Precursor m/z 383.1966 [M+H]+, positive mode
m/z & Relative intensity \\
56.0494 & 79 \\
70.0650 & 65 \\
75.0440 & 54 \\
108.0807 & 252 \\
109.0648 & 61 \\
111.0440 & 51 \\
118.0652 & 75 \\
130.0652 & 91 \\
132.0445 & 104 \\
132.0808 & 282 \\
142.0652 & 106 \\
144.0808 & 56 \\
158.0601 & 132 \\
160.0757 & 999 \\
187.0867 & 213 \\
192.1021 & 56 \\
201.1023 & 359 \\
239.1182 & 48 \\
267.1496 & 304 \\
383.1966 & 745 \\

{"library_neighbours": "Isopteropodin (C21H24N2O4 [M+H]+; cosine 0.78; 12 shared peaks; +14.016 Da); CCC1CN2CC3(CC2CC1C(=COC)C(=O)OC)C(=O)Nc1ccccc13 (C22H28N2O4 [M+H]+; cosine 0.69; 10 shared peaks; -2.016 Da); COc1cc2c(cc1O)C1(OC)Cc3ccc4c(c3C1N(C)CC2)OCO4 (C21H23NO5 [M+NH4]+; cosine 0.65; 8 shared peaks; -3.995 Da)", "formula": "C22H26N2O4", "fragments": "267.1496 C17H19N2O+; 201.1023 C12H13N2O+; 187.0867 C11H11N2O+; 160.0757 C10H10NO+; 158.0601 C10H8NO+; 142.0652 C10H8N+; 132.0808 C9H10N+; 108.0807 C7H10N+", "np_class": "Alkaloids / Tryptophan alkaloids / Simple oxindole alkaloids", "groups": "ester, lactam, methoxy, tertiary amine, benzene ring, piperidine, pyrrolidine", "smiles": "C=CC1CN2CCC3(C(=O)Nc4ccccc43)C2CC1C(=COC)C(=O)OC", "main_genus": "Uncaria", "instrument": "Orbitrap ID-X", "collision_energy": "merged NCE 20/45/60"}
